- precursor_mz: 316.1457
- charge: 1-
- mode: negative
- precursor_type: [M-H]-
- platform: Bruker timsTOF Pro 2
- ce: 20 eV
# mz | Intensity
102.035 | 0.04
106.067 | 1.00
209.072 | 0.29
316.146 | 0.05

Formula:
C20H19N3O
Write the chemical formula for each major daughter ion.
209.072 C13H9N2O-, 106.067 C7H8N-, 102.035 C7H4N-
Q: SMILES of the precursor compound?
Cc1cnccc1CC(=O)NC(c1ccccc1)c1ccncc1
